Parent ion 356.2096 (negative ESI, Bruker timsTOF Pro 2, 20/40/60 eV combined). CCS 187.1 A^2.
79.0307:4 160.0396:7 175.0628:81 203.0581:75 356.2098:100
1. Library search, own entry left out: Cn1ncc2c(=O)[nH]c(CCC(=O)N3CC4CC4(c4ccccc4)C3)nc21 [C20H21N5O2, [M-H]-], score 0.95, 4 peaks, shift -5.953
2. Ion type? [M-H]-
3. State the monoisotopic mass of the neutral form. 357.2165
4. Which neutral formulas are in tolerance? C19H27N5O2 (+1.1 ppm), C16H31ClF3N3 (+2.8 ppm), C16H33F2NO3S (+5.5 ppm); 29 CHNOPSFCl formulas within 10 ppm
5. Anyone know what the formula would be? C19H27N5O2
6. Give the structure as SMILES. Cn1ncc2c(=O)[nH]c(CCC(=O)N3CCC(C4CCCCC4)C3)nc21
7. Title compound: 6-[3-(3-cyclohexylpyrrolidin-1-yl)-3-oxopropyl]-1-methyl-1H,4H,5H-pyrazolo[3,4-d]pyrimidin-4-one
